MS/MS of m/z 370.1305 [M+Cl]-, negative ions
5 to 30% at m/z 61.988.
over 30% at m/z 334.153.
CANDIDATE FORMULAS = C14H26ClN3O4 (-0.3 ppm), C16H17N9 (+1.2 ppm), C12H22FN5O5 (+1.8 ppm), C13H18FN9O (-2.2 ppm), C10H24F3N5O2S (+2.4 ppm); 15 CHNOPSFCl formulas within 5 ppm
FORMULA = C16H17N9
FRAGMENTS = 334.153 C16H16N9-
SMILES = Cn1cnc2c(N3CCN(c4ncnc5cc[nH]c45)CC3)ncnc21
INSTRUMENT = Orbitrap ID-X
COLLISION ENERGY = NCE 15%
